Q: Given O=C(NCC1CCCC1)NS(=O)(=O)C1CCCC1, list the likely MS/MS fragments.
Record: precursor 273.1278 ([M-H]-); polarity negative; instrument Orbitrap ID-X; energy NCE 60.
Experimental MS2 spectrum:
strong (>30%): 79.9806 148.0432 78.9728
medium (5-30%): 61.9701
weak (<5%): 63.9620 93.9599 41.9981
